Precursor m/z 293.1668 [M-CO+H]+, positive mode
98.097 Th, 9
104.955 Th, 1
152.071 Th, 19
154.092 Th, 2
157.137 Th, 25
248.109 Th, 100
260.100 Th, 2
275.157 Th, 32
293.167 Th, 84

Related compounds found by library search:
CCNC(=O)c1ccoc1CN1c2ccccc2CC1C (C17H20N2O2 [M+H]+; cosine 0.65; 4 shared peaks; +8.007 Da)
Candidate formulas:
C17H21FN2O3 (+2.6 ppm), C16H26ClFO3 (-3.2 ppm), C25H20 (-6.4 ppm), C15H21ClN6 (+8.8 ppm); 34 CHNOPSFCl formulas within 10 ppm
Formula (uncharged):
C17H21FN2O3
Interpreted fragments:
275.157 C16H20FN2O+, 248.109 C14H15FNO2+, 152.071 C8H10NO2+
Which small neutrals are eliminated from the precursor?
H2O (water) to 275.157; C2H7N (dimethylamine or ethylamine) to 248.109
Q: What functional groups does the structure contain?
amide; lactam; benzene ring; morpholine; aryl fluoride
Structure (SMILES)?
CCN1CC(C(=O)N2CCOC(c3cccc(F)c3)C2)CC1=O
MS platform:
Bruker timsTOF Pro 2
Which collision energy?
20 eV
CCS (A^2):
164.3
